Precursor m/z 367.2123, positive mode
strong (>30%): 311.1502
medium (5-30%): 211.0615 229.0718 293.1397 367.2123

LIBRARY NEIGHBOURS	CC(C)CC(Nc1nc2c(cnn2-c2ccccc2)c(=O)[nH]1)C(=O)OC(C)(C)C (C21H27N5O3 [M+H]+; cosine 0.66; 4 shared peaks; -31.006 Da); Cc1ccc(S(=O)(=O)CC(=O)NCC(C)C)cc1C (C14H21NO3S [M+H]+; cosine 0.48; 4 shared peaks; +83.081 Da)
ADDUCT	[M+H]+
FORMULA	C21H26N4O2
FRAGMENTS	311.1502 C17H19N4O2+, 293.1397 C17H17N4O+, 229.0718 C11H9N4O2+, 211.0615 C11H7N4O+
CLASS	Diazanaphthalenes / Benzodiazines
GROUPS	ester, benzene ring
NAME	butan-2-yl 2-amino-1-cyclohexylpyrrolo[3,2-b]quinoxaline-3-carboxylate
SMILES	CCC(C)OC(=O)c1c(N)n(C2CCCCC2)c2nc3ccccc3nc12
INSTRUMENT	Orbitrap ID-X
COLLISION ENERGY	30% (normalized)
